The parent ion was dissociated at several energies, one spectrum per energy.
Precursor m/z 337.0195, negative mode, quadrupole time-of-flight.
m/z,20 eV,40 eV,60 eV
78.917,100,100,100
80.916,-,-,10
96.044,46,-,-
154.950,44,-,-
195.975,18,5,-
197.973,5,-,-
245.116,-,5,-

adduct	[M-H]-
fragments	195.975 C8H7BrN-; 154.950 C6H4Br-; 96.044 C5H6NO-; 78.917 Br-
formula	C14H15BrN2O3
smiles	Cc1nocc1CNC(C)(C(=O)O)c1cccc(Br)c1
